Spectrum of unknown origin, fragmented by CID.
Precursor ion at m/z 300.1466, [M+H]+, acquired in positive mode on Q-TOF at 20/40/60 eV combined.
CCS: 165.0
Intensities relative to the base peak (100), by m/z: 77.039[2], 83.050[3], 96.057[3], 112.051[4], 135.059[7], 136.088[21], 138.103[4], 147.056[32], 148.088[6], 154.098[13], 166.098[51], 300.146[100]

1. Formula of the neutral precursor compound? C15H17N5O2
2. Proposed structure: Cc1nnc(C2OCCC2CNc2nc3ccccc3o2)[nH]1
